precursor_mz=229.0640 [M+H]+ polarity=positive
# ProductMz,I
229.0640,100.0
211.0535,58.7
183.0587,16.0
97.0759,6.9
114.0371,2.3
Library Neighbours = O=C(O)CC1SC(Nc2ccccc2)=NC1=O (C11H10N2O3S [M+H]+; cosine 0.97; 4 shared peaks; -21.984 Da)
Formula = C9H12N2O3S
Precursor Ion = C9H13N2O3S+
Fragments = 211.0535 C9H11N2O2S+, 183.0587 C8H11N2OS+, 97.0759 C5H9N2+
Groups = carboxylic acid, thioether, pyrrolidine
Smiles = O=C(O)CC1SC(N2CCCC2)=NC1=O
Instrument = Orbitrap ID-X
Collision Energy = NCE 20%
